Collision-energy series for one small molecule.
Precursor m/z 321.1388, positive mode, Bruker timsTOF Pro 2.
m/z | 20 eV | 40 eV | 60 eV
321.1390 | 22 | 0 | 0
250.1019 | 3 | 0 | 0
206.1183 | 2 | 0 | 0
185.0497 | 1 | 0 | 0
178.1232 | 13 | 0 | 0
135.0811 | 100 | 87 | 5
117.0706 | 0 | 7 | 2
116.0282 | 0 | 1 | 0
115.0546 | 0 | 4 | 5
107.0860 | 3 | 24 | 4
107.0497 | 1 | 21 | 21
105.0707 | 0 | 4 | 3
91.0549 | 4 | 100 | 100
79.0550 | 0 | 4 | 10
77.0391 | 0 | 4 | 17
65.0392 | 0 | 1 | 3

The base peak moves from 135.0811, C9H11O+, at the lowest energy to 91.0549, C7H7+, at the highest.
Adduct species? [M+H]+
Main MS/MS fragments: 178.1232 C11H16NO+; 135.0811 C9H11O+; 107.0860 C8H11+; 107.0497 C7H7O+; 91.0549 C7H7+; 79.0550 C6H7+; 77.0391 C6H5+
So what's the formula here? C15H20N4O2S
Write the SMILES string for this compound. CCOc1ccccc1CN(C)CC(=O)Nc1nnc(C)s1
